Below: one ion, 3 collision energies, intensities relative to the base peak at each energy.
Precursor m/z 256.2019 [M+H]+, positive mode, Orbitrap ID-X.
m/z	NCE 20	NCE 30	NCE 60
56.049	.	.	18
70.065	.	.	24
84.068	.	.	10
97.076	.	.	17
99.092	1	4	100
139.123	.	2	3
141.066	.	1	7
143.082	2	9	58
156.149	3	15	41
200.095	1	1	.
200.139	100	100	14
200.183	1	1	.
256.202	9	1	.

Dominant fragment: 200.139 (C9H18N3O2+) at low energy, 99.092 (C5H11N2+) at high energy.
Question: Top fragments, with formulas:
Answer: 200.139 C9H18N3O2+; 156.149 C8H18N3+; 143.082 C6H11N2O2+; 99.092 C5H11N2+; 97.076 C5H9N2+; 70.065 C4H8N+; 56.049 C3H6N+
Question: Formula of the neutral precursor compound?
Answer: C13H25N3O2
Question: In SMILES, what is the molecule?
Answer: CC(C)(C)OC(=O)N1CCN(CC2CNC2)CC1
